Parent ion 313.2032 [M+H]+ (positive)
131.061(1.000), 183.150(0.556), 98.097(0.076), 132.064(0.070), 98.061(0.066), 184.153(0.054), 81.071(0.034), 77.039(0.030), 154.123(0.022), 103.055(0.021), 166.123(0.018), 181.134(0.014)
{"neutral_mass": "312.1950", "formula": "C18H24N4O", "smiles": "O=C1CCCN1CC1CCCCN1Cc1ccc2cn[nH]c2c1", "instrument": "Bruker timsTOF Pro 2", "collision_energy": "40 eV", "ccs": "175.6"}
